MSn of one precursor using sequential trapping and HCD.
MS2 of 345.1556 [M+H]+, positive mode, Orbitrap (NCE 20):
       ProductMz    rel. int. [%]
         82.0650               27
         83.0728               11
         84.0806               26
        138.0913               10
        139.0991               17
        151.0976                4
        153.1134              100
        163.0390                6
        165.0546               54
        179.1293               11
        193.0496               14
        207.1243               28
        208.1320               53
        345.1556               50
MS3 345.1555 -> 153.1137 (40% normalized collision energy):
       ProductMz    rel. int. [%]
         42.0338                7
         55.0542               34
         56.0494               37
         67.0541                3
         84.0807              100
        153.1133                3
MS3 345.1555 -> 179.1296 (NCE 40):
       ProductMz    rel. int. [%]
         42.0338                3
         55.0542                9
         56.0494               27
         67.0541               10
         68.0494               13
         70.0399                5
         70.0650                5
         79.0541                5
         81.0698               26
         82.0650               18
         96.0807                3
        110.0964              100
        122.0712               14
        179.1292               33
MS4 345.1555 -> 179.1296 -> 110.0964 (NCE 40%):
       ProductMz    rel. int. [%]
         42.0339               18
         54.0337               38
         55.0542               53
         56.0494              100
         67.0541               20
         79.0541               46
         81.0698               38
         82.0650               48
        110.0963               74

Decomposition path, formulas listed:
C17H21N4O4+ -(C10H8O4)-> C7H13N4+
C17H21N4O4+ -(C8H6O4)-> C9H15N4+ -(C2H3N3)-> C7H12N+
Which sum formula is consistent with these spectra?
C17H20N4O4
Elucidated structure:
CC(Oc1ccc2c(c1)OCO2)C(=O)N1CCC(n2nccn2)CC1
